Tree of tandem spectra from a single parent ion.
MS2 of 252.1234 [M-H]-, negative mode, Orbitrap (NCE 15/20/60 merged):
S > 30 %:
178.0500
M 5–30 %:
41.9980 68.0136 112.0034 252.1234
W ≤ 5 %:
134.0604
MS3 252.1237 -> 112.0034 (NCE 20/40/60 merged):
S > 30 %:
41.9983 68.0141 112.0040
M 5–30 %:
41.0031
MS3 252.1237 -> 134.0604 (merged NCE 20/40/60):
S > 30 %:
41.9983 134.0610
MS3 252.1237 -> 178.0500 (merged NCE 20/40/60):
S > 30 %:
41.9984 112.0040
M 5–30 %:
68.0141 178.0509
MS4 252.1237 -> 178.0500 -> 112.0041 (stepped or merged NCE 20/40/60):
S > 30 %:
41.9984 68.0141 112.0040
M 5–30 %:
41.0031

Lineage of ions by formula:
C13H18NO4- -(C9H16O)-> C4H2NO3-
C13H18NO4- -(C5H10O3)-> C8H8NO-
C13H18NO4- -(C4H10O)-> C9H8NO3- -(C5H6)-> C4H2NO3-
Q: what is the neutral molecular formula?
C13H19NO4
Q: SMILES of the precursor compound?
CC(C)(C)OC(=O)NC1C2C=CC(C2)C1C(=O)O
